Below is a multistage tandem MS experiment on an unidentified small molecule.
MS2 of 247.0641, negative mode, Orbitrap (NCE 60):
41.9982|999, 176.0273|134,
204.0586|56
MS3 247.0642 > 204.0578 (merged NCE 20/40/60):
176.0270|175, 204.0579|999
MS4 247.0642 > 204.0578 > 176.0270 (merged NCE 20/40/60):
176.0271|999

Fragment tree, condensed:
C13H12ClN2O- -(CHNO)-> C12H11ClN- -(C2H4)-> C10H7ClN-
Q: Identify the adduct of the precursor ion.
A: [M-H]-
Q: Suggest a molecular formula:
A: C13H13ClN2O
Q: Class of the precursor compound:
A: Indoles and derivatives / Carbazoles
Q: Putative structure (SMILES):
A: NC(=O)C1CCCc2c1[nH]c1ccc(Cl)cc21
